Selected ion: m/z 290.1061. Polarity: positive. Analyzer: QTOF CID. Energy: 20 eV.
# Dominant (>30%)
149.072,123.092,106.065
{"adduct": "[M+H]+", "candidate_formulas": "C15H16ClN3O (+2.2 ppm), C9H18ClF2N3O3 (-5.7 ppm), C10H16FN5O2S (-7.1 ppm), C12H20ClN3OS (-9.5 ppm); 36 CHNOPSFCl formulas within 10 ppm", "formula": "C15H16ClN3O", "fragments": "149.072 C8H9N2O+; 123.092 C7H11N2+; 106.065 C7H8N+", "smiles": "CC(NC(=O)NCc1ccc(Cl)cc1)c1ccccn1"}
